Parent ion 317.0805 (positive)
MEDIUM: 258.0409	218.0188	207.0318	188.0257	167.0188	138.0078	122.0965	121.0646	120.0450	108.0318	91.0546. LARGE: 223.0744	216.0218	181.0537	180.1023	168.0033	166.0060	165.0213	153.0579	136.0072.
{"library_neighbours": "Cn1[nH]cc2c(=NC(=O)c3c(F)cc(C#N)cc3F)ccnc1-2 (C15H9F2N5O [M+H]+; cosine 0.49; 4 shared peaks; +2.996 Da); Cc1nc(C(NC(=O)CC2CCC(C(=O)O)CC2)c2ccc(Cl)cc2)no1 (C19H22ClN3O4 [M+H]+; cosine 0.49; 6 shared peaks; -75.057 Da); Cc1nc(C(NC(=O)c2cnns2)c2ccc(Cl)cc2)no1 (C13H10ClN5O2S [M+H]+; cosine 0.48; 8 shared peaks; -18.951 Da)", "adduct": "[M+H]+", "candidate_formulas": "C18H14F2OS (-0.4 ppm), C15H13ClN4O2 (+1.6 ppm), C10H21O7PS (-4.2 ppm), C13H17FN2O2S2 (+5.3 ppm), C14H14F2O6 (-8.3 ppm); 76 CHNOPSFCl formulas within 10 ppm", "formula": "C15H13ClN4O2", "rdbe": "11", "smiles": "c1ccc(C(=O)NC(c2ccc(Cl)cc2)c2noc(C)n2)[nH]1", "instrument": "Bruker timsTOF Pro 2", "collision_energy": "40 eV", "ccs": "179.1"}
